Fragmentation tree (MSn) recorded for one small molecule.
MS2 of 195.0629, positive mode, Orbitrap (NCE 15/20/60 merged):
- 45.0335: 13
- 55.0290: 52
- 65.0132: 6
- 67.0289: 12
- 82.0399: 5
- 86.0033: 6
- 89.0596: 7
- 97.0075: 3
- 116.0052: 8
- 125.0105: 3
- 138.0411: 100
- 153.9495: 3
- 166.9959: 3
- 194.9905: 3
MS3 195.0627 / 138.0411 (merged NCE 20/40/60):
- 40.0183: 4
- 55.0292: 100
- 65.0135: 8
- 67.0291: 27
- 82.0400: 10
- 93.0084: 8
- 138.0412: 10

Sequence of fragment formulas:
C6H7N6O2+, minus C2H3NO gives C4H4N5O+
{"adduct": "[M+H]+", "formula": "C6H6N6O2", "smiles": "Cn1nnc2c(C(N)=O)ncn2c1=O", "name": "temozolomide", "reported_from": "Taiwanofungus camphoratus"}
